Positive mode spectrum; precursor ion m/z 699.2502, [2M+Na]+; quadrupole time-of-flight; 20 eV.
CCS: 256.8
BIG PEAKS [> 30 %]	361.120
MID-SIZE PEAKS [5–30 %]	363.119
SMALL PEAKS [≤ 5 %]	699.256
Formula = C16H22N2O4S
